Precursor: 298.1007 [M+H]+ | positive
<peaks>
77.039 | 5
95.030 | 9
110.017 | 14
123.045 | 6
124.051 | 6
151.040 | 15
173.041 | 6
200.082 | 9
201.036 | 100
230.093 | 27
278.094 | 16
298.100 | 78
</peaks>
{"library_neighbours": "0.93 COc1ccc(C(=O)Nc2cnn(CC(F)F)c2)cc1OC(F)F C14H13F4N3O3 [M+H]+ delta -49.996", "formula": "C13H13F2N3O3", "fragments": "278.094 C13H13FN3O3+, 201.036 C9H7F2O3+, 151.040 C8H7O3+", "smiles": "COc1ccc(C(=O)Nc2cnn(C)c2)cc1OC(F)F", "instrument": "Bruker timsTOF Pro 2", "collision_energy": "20/40/60 eV combined", "ccs": "173.5"}
